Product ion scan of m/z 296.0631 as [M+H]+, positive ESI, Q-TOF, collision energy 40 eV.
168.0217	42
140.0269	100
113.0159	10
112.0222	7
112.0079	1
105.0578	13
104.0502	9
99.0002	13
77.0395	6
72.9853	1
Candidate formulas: C18H11ClFN (-2.0 ppm), C5H16Cl2FN7S (+3.1 ppm), C13H14ClN3OS (+4.1 ppm), C12H14N3O2PS (+4.7 ppm); 51 CHNOPSFCl formulas within 10 ppm. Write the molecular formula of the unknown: C13H14ClN3OS. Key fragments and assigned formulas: 168.0217 C8H7ClNO+, 140.0269 C7H7ClN+, 113.0159 C6H6Cl+, 112.0222 C5H6NS+, 105.0578 C7H7N+, 104.0502 C7H6N+, 77.0395 C6H5+. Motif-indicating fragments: 77.0395 = phenyl. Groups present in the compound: amide; aniline nitrogen; benzene ring; thiazole; aryl chloride. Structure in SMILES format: CNc1ccc(Cl)c(C(=O)NCc2nc(C)cs2)c1.
